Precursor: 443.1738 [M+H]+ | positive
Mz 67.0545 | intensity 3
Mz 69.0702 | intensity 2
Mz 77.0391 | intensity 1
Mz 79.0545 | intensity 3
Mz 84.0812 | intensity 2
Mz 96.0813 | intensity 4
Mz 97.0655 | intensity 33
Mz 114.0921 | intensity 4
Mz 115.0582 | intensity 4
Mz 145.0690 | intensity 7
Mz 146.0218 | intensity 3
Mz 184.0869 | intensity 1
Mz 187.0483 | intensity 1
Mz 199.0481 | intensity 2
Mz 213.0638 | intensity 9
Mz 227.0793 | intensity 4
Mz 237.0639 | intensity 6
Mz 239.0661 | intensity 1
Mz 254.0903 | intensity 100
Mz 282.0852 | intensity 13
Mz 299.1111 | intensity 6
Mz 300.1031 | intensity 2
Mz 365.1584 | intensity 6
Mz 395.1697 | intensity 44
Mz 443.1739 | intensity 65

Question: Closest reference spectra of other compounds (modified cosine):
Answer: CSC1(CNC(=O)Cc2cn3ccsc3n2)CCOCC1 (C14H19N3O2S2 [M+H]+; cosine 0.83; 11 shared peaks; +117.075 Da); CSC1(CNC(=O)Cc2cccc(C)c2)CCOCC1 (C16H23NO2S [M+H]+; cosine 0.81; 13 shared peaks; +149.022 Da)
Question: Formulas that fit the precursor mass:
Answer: C17H33Cl2N4O3P (-0.5 ppm), C14H22N10O7 (-1.7 ppm), C22H32ClO5P (-2.4 ppm), C20H25F3N4O2S (+3.4 ppm), C26H23FN4S (+8.5 ppm); 222 CHNOPSFCl formulas within 10 ppm
Question: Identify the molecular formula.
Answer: C20H25F3N4O2S
Question: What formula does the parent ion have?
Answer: C20H26F3N4O2S+
Question: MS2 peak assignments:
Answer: 395.1697 C19H22F3N4O2+; 254.0903 C12H11F3N3+; 97.0655 C6H9O+
Question: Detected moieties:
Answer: amide, thioether, pyridine, pyrazole, trifluoromethyl
Question: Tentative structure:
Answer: CSC1(CNC(=O)Cc2c(C)nn(-c3ccc(C(F)(F)F)cn3)c2C)CCOCC1
Question: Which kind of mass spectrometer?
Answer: Bruker timsTOF Pro 2
Question: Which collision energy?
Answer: 20/40/60 eV combined
Question: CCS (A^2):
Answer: 211.3
